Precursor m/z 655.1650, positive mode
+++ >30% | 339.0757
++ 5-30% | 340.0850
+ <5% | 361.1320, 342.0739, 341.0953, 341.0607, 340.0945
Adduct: [2M+Na]+
Formula: C16H16N2O3S
Instrument: Bruker timsTOF Pro 2
Collision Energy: 20 eV
Ccs: 246.5
